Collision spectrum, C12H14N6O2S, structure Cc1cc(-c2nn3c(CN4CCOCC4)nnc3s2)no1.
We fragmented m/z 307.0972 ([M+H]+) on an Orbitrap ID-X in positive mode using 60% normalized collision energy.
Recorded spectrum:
56.049 75 C3H6N+
70.065 100 C4H8N+
72.080 44 C4H10N+
100.075 999 C5H10NO+
